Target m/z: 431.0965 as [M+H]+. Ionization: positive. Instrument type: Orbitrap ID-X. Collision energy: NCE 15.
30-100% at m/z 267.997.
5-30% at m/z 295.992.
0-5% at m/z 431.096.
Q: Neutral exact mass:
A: 430.0892
Q: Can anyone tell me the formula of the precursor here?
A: C21H24BrN2O3+
Q: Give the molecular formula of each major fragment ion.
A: 295.992 C12H11BrNO3+; 267.997 C11H11BrNO2+
Q: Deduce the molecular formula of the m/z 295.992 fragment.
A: C12H11BrNO3+
Q: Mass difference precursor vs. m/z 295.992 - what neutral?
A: C9H13N
Q: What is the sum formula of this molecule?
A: C21H23BrN2O3
Q: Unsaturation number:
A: 11
Q: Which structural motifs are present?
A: amide; methoxy; carbamate; benzene ring; aryl bromide
Q: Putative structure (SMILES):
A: COC(=O)N1CCc2ccc(Br)cc2C1C(=O)Nc1c(C)cc(C)cc1C
